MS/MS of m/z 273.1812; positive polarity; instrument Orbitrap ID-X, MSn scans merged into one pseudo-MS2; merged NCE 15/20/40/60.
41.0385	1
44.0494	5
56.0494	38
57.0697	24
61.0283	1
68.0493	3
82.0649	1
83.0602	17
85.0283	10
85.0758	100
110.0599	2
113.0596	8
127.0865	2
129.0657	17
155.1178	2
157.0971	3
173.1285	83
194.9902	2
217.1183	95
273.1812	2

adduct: [M+H]+
neutral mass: 272.1736
formula: C13H24N2O4
precursor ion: C13H25N2O4+
smiles: CCOC(=O)CC1CN(C(=O)OC(C)(C)C)CCN1
